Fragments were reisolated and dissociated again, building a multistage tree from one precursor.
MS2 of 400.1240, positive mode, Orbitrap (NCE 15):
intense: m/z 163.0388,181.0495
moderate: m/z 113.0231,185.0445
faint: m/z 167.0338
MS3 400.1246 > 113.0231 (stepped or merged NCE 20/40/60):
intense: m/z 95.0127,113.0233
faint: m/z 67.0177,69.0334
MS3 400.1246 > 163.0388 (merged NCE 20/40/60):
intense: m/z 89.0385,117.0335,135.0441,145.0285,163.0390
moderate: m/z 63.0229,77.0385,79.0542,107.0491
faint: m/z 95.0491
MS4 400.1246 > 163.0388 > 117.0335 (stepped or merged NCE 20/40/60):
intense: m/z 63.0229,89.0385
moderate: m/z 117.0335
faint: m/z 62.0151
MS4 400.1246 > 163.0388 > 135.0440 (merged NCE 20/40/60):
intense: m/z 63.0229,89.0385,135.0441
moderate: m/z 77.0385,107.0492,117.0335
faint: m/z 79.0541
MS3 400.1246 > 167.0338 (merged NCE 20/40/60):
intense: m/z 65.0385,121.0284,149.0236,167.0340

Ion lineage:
C17H22NO10+ -(C12H17NO7)-> C5H5O3+
C17H22NO10+ -(C8H15NO7)-> C9H7O3+ -(CH2O2)-> C8H5O+
C17H22NO10+ -(C8H15NO7)-> C9H7O3+ -(CO)-> C8H7O2+
C17H22NO10+ -(C9H15NO6)-> C8H7O4+
Adduct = [M+NH4]+
Formula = C17H18O10
Smiles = c1(C=CC(=O)OC2C(O)C=C(C(=O)O)OC2C(O)CO)ccc(O)c(O)c1
